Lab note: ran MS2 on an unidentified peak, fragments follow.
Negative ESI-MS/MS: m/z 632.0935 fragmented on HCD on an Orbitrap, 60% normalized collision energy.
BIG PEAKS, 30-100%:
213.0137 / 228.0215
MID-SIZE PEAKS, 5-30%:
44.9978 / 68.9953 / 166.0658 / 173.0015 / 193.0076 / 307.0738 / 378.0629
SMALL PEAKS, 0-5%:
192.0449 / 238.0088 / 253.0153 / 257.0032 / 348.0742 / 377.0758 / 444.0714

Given [M+HCOO]-, one obtains M = 632.0935 - 44.9982 = 587.0953 Da.
412 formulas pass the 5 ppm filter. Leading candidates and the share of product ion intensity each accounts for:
C27H17F4N3O8 +0.2 ppm, 100%
C29H14F5N7S +0.2 ppm, 100%
C28H16ClF6N5O +0.9 ppm, 100%
While C28H16ClF6N5O and C27H17F4N3O8 explain an equal share of the peaks, the assignment goes to C28H16ClF6N5O (+0.9 ppm, RDBE 20).
Fragment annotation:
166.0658 C12H8N-, loss of C17H9ClF6N4O3
68.9953 CF3-, loss of C28H17ClF3N5O3
Predicted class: Organic oxygen compounds > Organooxygen compounds > Carbonyl compounds
The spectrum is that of Tradipitant, C28H16ClF6N5O, SMILES O=C(c1ccccc1Cl)c1cccnc1-c1nnn(Cc2cc(C(F)(F)F)cc(C(F)(F)F)c2)c1-c1ccncc1.
